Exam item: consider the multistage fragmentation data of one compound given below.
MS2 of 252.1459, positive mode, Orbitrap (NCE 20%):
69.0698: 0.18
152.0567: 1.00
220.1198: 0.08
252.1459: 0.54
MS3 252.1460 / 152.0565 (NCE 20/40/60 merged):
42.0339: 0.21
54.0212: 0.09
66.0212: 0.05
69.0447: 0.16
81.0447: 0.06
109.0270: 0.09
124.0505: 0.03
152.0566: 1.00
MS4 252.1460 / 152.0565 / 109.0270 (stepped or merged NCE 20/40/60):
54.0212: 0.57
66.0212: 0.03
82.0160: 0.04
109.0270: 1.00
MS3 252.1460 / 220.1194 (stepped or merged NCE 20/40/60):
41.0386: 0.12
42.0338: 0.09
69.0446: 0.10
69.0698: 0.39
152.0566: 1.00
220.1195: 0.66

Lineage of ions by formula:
C11H18N5O2+, minus C6H12O gives C5H6N5O+, minus CH3N2 gives C4H3N3O+
C11H18N5O2+, minus CH4O gives C10H14N5O+
1. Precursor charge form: [M+H]+
2. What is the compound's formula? C11H17N5O2
3. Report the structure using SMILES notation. COC(C)(C)CCn1cnc2c(nnn2C)c1=O
